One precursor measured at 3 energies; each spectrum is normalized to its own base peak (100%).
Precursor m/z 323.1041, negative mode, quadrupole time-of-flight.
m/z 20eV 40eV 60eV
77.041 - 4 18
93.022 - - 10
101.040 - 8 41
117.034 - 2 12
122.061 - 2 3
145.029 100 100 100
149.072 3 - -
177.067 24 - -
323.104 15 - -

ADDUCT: [M-H]-
FRAGMENTS: 177.067 C9H9N2O2-; 145.029 C9H5O2-; 117.034 C8H5O-; 101.040 C8H5-; 93.022 C5H3NO-; 77.041 C6H5-
FORMULA: C18H16N2O4
SMILES: c1(=O)cc(C(=O)NCc2ccnc(OCC)c2)oc2ccccc12
